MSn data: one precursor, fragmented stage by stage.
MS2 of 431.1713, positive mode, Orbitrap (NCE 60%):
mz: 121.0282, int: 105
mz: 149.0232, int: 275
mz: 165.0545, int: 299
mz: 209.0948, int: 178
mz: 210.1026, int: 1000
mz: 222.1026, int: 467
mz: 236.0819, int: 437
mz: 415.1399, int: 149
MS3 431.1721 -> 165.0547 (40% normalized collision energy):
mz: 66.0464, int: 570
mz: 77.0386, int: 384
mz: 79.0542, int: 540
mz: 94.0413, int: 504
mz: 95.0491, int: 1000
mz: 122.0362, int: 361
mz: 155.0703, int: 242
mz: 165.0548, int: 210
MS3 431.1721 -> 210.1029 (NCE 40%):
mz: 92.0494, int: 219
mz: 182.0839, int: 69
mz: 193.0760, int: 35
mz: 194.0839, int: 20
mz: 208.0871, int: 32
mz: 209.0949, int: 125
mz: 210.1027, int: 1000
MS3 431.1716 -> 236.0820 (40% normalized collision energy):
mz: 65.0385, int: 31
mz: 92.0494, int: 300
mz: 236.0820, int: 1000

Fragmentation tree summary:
C24H23N4O4+ -(C15H14N4O)-> C9H9O3+
C24H23N4O4+ -(C11H11NO4)-> C13H12N3+
C24H23N4O4+ -(C10H13NO3)-> C14H10N3O+
Adduct: [M+H]+
Formula: C24H22N4O4
Smiles: COc1ccc(C(=O)NCC(=O)Nc2ccc(-n3cnc4ccccc43)cc2)cc1OC
